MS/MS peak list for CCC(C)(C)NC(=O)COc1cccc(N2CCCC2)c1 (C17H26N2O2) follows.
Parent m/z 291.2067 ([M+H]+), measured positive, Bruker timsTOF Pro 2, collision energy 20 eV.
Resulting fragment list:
146.0967 3 C10H12N+
164.1074 7 C10H14NO+
176.1075 7 C11H14NO+
204.1025 8 C12H14NO2+
221.1291 95 C12H17N2O2+
291.2073 100 C17H27N2O2+
